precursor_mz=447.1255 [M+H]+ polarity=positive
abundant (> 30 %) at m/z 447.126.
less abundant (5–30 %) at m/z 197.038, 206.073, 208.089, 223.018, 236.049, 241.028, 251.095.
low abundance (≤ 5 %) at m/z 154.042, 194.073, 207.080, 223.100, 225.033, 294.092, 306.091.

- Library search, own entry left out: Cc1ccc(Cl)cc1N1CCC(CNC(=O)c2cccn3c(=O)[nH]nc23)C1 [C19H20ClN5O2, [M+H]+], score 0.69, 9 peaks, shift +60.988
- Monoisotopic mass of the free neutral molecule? 446.1179
- Formula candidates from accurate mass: C21H23ClN4O3S (+0.6 ppm), C19H16F6N4O2 (+1.1 ppm), C23H24Cl2F4 (-2.0 ppm), C13H27ClN6O5S2 (+2.1 ppm), C21H26Cl2F2N2S (+4.6 ppm); 162 CHNOPSFCl formulas within 5 ppm
- What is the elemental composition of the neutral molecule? C21H23ClN4O3S
- Any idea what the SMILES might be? Cc1ccc(Cl)cc1N1CCC(CNC(=O)c2nc(S(C)(=O)=O)n3ccccc23)C1
- Instrument: Orbitrap ID-X
- Energy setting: 20% (normalized)
